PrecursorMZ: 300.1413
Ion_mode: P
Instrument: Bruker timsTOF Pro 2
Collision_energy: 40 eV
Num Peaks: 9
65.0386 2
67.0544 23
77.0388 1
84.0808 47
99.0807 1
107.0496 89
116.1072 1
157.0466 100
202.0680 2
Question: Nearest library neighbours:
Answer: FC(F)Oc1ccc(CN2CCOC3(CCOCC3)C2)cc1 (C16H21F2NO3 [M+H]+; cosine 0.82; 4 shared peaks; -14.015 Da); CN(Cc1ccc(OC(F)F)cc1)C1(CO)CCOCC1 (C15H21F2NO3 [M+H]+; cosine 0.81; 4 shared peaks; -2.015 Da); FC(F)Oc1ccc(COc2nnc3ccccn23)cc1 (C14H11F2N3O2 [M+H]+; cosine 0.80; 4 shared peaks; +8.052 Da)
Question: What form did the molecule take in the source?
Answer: [M+H]+
Question: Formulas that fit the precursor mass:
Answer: C10H25N3O3S2 (+1.0 ppm), C18H21NOS (-1.2 ppm), C12H20F3NO4 (-1.4 ppm), C15H19F2NO3 (+2.4 ppm); 27 CHNOPSFCl formulas within 10 ppm
Question: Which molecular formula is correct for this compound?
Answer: C15H19F2NO3
Question: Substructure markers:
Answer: 107.0496 = hydroxybenzyl
Question: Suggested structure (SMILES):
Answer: COCC1CCC1NC(=O)Cc1ccc(OC(F)F)cc1
